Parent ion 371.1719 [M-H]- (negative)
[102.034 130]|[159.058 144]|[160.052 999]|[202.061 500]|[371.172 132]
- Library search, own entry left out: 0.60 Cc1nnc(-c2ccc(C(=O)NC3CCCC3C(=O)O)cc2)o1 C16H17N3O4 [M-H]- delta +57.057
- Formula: C19H24N4O4
- Formula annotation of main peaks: 202.061 C10H8N3O2-; 160.052 C8H6N3O-; 159.058 C9H7N2O-; 102.034 C7H4N-
- Suggested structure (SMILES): COC(=O)N1CCC(C(C)NC(=O)c2ccccc2-c2nnc(C)o2)CC1
- Annotated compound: methyl 4-(1-{[2-(5-methyl-1,3,4-oxadiazol-2-yl)phenyl]formamido}ethyl)piperidine-1-carboxylate
- Which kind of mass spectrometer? Bruker timsTOF Pro 2
- Energy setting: 40 eV
- Collision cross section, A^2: 197.9
